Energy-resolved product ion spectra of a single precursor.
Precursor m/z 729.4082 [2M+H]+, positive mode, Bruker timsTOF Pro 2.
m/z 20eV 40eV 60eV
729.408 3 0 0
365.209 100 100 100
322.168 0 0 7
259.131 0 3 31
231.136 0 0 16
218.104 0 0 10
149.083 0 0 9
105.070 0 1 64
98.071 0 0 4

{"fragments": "365.209 C20H25N6O+; 259.131 C12H15N6O+; 231.136 C11H15N6+; 218.104 C10H12N5O+; 105.070 C8H9+", "formula": "C20H24N6O", "smiles": "Cc1cccc(CN2CCN(C(=O)c3nc4nc(C)cc(C)n4n3)CC2)c1", "name": "1-{5,7-dimethyl-[1,2,4]triazolo[1,5-a]pyrimidine-2-carbonyl}-4-[(3-methylphenyl)methyl]piperazine"}
